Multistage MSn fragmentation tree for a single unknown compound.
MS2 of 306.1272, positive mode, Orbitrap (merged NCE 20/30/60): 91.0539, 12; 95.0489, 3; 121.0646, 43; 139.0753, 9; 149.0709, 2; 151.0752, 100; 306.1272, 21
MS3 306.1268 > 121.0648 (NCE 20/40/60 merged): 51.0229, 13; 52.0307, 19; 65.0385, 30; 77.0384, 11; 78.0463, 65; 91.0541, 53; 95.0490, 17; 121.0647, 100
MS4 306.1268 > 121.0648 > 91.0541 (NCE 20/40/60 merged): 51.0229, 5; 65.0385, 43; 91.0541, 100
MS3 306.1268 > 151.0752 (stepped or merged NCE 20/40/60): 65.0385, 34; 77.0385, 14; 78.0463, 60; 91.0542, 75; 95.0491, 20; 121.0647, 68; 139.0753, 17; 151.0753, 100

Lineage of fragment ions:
C15H20N3O2S+ -(C7H11N3OS)-> C8H9O+ -(CH2O)-> C7H7+
C15H20N3O2S+ -(C6H9N3S)-> C9H11O2+
1. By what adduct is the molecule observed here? [M+H]+
2. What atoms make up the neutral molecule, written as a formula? C15H19N3O2S
3. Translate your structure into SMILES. N(Cc1ccc(OC)cc1OC)c1nc(SC)ncc1C
